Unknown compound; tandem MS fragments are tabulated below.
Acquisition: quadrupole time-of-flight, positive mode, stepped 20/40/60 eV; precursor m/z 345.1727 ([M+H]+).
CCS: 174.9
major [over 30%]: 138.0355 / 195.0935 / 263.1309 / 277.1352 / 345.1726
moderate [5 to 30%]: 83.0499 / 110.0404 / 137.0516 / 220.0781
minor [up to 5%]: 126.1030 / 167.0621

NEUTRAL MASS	344.1649
PRECURSOR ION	C18H22FN4O2+
FRAGMENTS	277.1352 C15H18FN2O2+, 263.1309 C13H16FN4O+, 195.0935 C10H12FN2O+, 138.0355 C7H5FNO+, 137.0516 C7H6FN2+
FORMULA	C18H21FN4O2
RDBE	10
GROUPS	amide; benzene ring; imidazole; aryl fluoride
SMILES	CC1CC1C(=O)Nc1ccc(F)cc1C(=O)NCCCn1ccnc1
